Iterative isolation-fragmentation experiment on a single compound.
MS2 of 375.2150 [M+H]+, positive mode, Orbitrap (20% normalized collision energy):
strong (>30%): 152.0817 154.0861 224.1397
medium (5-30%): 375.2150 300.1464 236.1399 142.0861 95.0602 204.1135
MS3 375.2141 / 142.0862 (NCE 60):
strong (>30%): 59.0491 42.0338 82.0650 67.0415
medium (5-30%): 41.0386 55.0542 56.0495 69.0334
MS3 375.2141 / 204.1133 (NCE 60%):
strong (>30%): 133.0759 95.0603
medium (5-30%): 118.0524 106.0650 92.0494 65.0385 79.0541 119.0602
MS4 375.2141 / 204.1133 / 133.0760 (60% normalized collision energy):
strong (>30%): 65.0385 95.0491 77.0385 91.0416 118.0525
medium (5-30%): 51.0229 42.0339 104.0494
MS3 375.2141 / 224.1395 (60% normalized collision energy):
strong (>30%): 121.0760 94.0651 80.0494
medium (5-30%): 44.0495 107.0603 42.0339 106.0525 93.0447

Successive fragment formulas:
C18H27N6O3+, minus C11H15N5O gives C7H12NO2+
C18H27N6O3+, minus C7H13N3O2 gives C11H14N3O+, minus C3H5NO gives C8H9N2+
C18H27N6O3+, minus C7H9N3O gives C11H18N3O2+
{"formula": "C18H26N6O3", "smiles": "CCOc1cc(NCC2CC(=O)N(CCOC)C2c2cnn(C)c2)ncn1"}
